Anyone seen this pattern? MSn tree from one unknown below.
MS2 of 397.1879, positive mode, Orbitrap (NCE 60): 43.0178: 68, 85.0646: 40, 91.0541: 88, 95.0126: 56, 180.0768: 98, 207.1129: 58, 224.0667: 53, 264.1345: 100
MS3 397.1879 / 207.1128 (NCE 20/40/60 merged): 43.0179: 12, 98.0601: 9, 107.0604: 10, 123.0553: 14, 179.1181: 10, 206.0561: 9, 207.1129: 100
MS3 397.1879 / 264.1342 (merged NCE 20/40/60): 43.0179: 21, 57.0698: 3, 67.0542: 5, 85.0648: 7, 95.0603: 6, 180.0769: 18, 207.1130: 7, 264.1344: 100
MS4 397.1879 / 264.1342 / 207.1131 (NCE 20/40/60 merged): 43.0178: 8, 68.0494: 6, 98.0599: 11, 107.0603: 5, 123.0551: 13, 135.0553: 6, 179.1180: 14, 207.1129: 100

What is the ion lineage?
C21H25N4O4+, minus C8H7NO gives C13H18N3O3+, minus C2H3NO gives C11H15N2O2+
Q: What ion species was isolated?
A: [M+H]+
Q: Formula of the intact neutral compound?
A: C21H24N4O4
Q: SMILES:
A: C1(Cn2c(C(=O)NCc3ccccc3)cc3c(=O)n(C)c(=O)n(C)c32)CCCO1
